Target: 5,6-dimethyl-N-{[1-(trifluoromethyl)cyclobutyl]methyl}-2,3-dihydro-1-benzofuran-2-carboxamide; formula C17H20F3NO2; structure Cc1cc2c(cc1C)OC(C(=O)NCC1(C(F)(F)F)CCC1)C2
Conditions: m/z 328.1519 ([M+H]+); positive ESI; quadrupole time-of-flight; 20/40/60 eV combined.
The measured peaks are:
strong (>30%): 119.0862 147.0813 154.0843 328.1523
medium (5-30%): 77.0393 91.0549 97.0455 117.0589 149.0965 175.0760
weak (<5%): 103.0547 104.0624 105.0701 115.0546 116.0623 131.0863 132.0575
CCS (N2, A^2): 175.2
